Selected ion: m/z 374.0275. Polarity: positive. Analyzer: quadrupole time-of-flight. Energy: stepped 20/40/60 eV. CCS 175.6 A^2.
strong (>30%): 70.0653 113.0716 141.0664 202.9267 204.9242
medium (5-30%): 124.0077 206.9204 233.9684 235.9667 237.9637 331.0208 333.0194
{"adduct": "[M+H]+", "formula": "C14H17BrClN3O2", "smiles": "CN(Cc1cc(Br)ccc1Cl)C(=O)C1CCCN1C(N)=O"}
